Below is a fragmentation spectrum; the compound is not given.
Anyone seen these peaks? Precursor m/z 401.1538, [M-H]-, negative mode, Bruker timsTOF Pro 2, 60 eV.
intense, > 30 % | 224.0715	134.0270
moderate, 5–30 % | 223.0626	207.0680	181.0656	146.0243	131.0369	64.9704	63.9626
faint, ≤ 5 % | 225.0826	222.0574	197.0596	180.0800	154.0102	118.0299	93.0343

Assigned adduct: [M-H]-. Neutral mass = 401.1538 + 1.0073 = 402.1611 Da.
Q: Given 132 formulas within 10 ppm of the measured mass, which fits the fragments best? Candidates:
C11H24F2N8O4S +0.4 ppm, 95%
C21H26N2O4S -0.6 ppm, 100%
C12H28FN6O4PS -0.9 ppm, 95%
Given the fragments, C21H26N2O4S is the most plausible formula (-0.6 ppm; RDBE 10).
Observed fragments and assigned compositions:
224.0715 C14H10NO2-, loss of C7H15NO2S
180.0800 C13H10N-, loss of C8H15NO4S
154.0102 C7H6O2S-, loss of C14H19N2O2
146.0243 C8H4NO2-, loss of C13H21NO2S
134.0270 C4H8NO2S-, loss of C17H17NO2
64.9704 HO2S-, loss of C21H24N2O2
63.9626 O2S-, loss of C21H25N2O2
Possible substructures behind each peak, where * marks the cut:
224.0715 *Oc1ccccc1NC(=O)c1cc(*)ccc1C
154.0102 *c1cc(S(*)(=O)=O)ccc1C
146.0243 *COc1ccccc1NC(*)=O
134.0270 *S(=O)(=O)N1CCCC1
Structure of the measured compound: 2-methyl-N-(2-propoxyphenyl)-5-(pyrrolidine-1-sulfonyl)benzamide, C21H26N2O4S, CCCOc1ccccc1NC(=O)c1cc(S(=O)(=O)N2CCCC2)ccc1C.
